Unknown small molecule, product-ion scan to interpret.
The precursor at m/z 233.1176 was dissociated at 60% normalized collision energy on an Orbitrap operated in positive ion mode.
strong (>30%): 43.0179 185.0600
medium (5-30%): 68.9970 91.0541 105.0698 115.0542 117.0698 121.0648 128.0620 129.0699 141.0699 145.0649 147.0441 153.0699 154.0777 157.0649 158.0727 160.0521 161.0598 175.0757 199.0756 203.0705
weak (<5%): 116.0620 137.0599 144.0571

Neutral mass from [M+H]+: 233.1176 - 1.0073 = 232.1103 Da.
Considering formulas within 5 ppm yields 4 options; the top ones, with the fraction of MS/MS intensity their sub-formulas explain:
C7H16N6OS -1.3 ppm, 31%
C14H16O3 +1.6 ppm, 87%
C12H18F2S +2.6 ppm, 15%
C11H17FO4 -3.3 ppm, 28%
Unlike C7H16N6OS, C14H16O3 can explain m/z 129.0699, namely as C10H9+.
C14H16O3 accounts for the largest share of fragment intensity and is selected (+1.6 ppm, RDBE 7).
Explained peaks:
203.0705 C12H11O3+, loss of C2H6
185.0600 C12H9O2+, loss of C2H8O
175.0757 C11H11O2+, loss of C3H6O
161.0598 C10H9O2+, loss of C4H8O
129.0699 C10H9+, loss of C4H8O3
91.0541 C7H7+, loss of C7H10O3; benzyl/tropylium
43.0179 C2H3O+, loss of C12H14O2
Origin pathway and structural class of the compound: Terpenoids > Meroterpenoids
Dominant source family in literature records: Asteraceae
Top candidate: Encecalin, C14H16O3, SMILES C(C)(=O)c1cc2c(cc1OC)OC(C)(C)C=C2
